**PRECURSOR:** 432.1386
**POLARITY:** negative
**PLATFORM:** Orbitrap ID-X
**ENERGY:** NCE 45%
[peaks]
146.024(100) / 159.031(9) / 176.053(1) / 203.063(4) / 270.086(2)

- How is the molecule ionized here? [M-H]-
- Exact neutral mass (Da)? 433.1460
- Possible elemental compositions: C24H23N3O3S (-0.3 ppm), C14H21F2N9O3S (+0.6 ppm), C29H20FNO2 (-4.5 ppm); 98 CHNOPSFCl formulas within 5 ppm
- Write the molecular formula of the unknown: C24H23N3O3S
- Rings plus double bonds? 15
- What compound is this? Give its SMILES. Cc1ccc(-c2nc(NC(=O)C(C(C)C)N3C(=O)c4ccccc4C3=O)sc2C)cc1
